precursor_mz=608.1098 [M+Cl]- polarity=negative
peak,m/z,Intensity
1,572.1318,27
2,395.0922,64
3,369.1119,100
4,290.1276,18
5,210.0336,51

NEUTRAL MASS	573.1406
FORMULA	C25H22F3N7O4S
FRAGMENTS	572.1318 C25H21F3N7O4S-
SMILES	CN(c1ccc(NC(=O)Nc2ccc(OC(F)(F)F)cc2)cc1)c1ccnc(Nc2cccc(S(N)(=O)=O)c2)n1
INSTRUMENT	Orbitrap ID-X
COLLISION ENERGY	stepped or merged NCE 20/60
